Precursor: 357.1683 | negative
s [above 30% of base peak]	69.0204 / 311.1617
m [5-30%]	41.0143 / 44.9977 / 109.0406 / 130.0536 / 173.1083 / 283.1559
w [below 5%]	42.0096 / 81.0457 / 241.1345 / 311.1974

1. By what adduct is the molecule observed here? [M+HCOO]-
2. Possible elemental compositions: C13H29O6P (-0.3 ppm), C16H20N6O (+0.8 ppm), C14H29ClO5 (-0.8 ppm), C21H22F2 (+3.7 ppm); 15 CHNOPSFCl formulas within 5 ppm
3. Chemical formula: C16H20N6O
4. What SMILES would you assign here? CC(C)n1ccc2c(NC(=O)CCCn3cnnn3)cccc21
5. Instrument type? Orbitrap ID-X, MSn scans merged into one pseudo-MS2
6. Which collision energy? stepped or merged NCE 15/20/40/60
